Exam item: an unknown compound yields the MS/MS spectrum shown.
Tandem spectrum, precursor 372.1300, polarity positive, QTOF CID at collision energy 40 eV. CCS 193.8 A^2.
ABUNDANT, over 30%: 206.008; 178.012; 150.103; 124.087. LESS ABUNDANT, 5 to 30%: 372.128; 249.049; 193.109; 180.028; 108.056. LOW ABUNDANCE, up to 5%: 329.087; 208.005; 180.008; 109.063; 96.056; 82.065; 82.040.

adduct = [M+H]+
neutral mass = 371.1216
formula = C18H18FN5OS
rdbe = 12
smiles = CC(NC(=O)c1cnc(-c2ccccc2F)s1)c1nnc2n1CCCC2
name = 2-(2-fluorophenyl)-N-(1-{5H,6H,7H,8H-[1,2,4]triazolo[4,3-a]pyridin-3-yl}ethyl)-1,3-thiazole-5-carboxamide
